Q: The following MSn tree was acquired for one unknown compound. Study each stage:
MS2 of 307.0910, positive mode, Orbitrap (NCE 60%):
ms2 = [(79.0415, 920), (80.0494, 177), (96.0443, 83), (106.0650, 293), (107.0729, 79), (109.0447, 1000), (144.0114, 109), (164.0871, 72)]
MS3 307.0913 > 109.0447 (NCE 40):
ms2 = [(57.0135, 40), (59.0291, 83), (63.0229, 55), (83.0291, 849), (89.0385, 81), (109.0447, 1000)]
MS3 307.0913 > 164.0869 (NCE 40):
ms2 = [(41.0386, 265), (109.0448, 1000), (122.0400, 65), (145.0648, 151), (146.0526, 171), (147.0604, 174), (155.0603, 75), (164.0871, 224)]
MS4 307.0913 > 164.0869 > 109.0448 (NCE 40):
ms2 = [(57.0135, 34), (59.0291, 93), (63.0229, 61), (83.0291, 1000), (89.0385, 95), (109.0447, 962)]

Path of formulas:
C15H16FN2O2S+ -(C8H10N2O2S)-> C7H6F+
C15H16FN2O2S+ -(C5H5NO2S)-> C10H11FN+ -(C3H5N)-> C7H6F+
1. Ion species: [M+H]+
2. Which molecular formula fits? C15H15FN2O2S
3. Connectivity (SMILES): c1(S(=O)(=O)N(Cc2ccc(F)cc2)C2CC2)cccnc1
